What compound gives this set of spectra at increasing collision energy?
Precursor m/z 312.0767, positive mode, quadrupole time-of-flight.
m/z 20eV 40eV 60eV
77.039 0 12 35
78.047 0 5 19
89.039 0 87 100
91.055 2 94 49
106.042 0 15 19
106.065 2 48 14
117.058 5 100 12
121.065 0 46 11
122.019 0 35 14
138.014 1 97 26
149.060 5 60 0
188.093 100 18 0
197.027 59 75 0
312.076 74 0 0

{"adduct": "[M+H]+", "fragments": "197.027 C9H9O3S+, 149.060 C9H9O2+, 121.065 C8H9O+, 91.055 C7H7+, 89.039 C7H5+, 78.047 C6H6+, 77.039 C6H5+", "formula": "C11H13N5O4S", "smiles": "COC(=O)Cc1ccc(S(=O)(=O)Nc2nnn(C)n2)cc1", "name": "methyl 2-{4-[(2-methyl-2H-1,2,3,4-tetrazol-5-yl)sulfamoyl]phenyl}acetate"}
